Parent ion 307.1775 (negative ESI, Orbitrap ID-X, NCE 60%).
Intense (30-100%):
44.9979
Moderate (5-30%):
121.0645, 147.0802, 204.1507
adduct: [M+HCOO]-
candidate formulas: C14H22N4O (-0.2 ppm), C11H23FN4O2 (-4.6 ppm), C13H26O5 (+4.9 ppm); 4 CHNOPSFCl formulas within 5 ppm
formula: C14H22N4O
fragments: 204.1507 C12H18N3-; 147.0802 C8H9N3-; 121.0645 C6H7N3-
smiles: c1(NC(=O)NC)cnc(N2CCCCC2C)c(C)c1
